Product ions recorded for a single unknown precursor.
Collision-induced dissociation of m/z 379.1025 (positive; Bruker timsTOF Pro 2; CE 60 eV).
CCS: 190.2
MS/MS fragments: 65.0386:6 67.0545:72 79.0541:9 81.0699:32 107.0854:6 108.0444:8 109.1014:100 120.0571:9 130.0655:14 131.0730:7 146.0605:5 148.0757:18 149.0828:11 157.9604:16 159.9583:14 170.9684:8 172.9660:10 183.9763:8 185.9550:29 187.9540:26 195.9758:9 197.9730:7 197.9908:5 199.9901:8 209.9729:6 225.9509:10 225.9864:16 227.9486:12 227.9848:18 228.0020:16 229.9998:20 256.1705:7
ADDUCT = [M+H]+
NEUTRAL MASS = 378.0943
PRECURSOR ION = C18H24BrN2O2+
FORMULA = C18H23BrN2O2
GROUPS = amide, pyridine, aryl bromide
SMILES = O=C(NC12CCC(CC1)CC2)C1CCOC1c1cncc(Br)c1
